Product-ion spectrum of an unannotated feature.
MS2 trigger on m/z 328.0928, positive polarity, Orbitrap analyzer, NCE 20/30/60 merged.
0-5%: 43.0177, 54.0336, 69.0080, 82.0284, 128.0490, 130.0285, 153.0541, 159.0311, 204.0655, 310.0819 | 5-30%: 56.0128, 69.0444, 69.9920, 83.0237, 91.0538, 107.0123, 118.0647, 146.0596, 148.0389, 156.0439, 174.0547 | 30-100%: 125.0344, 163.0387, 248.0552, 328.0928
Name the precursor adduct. [M+H]+
Can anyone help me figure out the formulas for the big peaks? 174.0547 C10H8NO2+; 148.0389 C8H6NO2+; 146.0596 C9H8NO+; 125.0344 C5H5N2O2+; 91.0538 C7H7+
Neutral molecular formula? C16H13N3O5
Proposed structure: c1cc2c(cc1-c1cc(C(=O)Nc3cc(C)on3)no1)OCCO2
